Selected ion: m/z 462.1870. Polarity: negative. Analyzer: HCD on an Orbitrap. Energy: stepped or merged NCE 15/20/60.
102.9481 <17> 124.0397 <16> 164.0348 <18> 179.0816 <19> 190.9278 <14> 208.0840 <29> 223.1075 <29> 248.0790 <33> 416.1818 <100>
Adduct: [M+HCOO]-
Neutral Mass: 417.1900
Candidate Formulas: C19H32ClF4NS (+1.9 ppm), C21H27N3O6 (-2.8 ppm), C19H26F3N3O4 (+3.0 ppm), C12H29FN7O6P (-3.1 ppm); 55 CHNOPSFCl formulas within 5 ppm
Formula: C21H27N3O6
Precursor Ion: C22H28N3O8-
Neutral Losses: CH2O2 (formic acid from the adduct) to 416.1818
Smiles: COc1ccc(NC(=O)Cn2cc(OC)c(=O)cc2CN2CCOCC2)cc1OC
